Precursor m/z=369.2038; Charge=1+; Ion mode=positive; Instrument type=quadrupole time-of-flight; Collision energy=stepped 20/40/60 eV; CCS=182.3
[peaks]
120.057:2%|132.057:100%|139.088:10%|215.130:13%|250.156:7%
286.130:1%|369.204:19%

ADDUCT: [M+H]+
NEUTRAL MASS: 368.1961
PRECURSOR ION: C19H25N6O2+
FORMULA: C19H24N6O2
RDBE: 11
GROUPS: tertiary amine; piperidine; imidazole
SMILES: c1cn2c(CN3CCCCC3c3nnc(C4CCOCC4)o3)cnc2cn1
